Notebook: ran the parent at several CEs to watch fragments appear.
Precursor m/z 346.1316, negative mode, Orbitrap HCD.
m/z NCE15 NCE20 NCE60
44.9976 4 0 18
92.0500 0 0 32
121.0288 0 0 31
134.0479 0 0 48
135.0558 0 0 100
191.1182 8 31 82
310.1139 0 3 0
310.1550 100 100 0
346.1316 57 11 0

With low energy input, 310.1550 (C18H20N3O2-) is the prominent product ion; with high energy input, 135.0558 (C7H7N2O-) is.
adduct: [M+Cl]-
fragments: 310.1550 C18H20N3O2-; 191.1182 C11H15N2O-; 135.0558 C7H7N2O-; 92.0500 C6H6N-
formula: C18H21N3O2
smiles: CC(C)(C)N(NC(=O)Nc1ccccc1)C(=O)c1ccccc1
